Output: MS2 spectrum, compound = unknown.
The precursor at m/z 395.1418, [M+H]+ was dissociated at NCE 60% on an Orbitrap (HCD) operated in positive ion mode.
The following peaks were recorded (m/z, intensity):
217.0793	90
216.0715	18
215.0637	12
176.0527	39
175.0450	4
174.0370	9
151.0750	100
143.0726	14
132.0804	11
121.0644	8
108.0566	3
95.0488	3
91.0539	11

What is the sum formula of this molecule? C22H22N2O3S. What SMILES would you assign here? COc1cc(CC(=O)N2CCc3cc(-c4csc(C)n4)ccc32)cc(OC)c1. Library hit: 2-(3,5-DIMETHOXYPHENYL)-1-[5-(2-METHYL-1,3-THIAZOL-4-YL)-2,3-DIHYDRO-1H-INDOL-1-YL]ETHAN-1-ONE.
